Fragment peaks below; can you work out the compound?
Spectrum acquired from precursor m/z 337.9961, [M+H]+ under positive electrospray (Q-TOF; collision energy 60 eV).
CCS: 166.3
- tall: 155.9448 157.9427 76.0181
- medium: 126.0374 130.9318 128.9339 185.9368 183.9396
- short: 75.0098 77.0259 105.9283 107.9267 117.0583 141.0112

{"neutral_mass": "336.9884", "precursor_ion": "C13H13BrN3OS+", "fragments": "183.9396 C6H3BrNO+; 155.9448 C5H3BrN+; 77.0259 C5H3N+; 76.0181 C5H2N+; 75.0098 C5HN+", "formula": "C13H12BrN3OS", "rdbe": "9", "groups": "amide; pyridine; thiazole; aryl bromide", "name": "5-bromo-N-cyclopropyl-N-(4-methyl-1,3-thiazol-2-yl)pyridine-3-carboxamide", "smiles": "Cc1csc(N(C(=O)c2cncc(Br)c2)C2CC2)n1"}
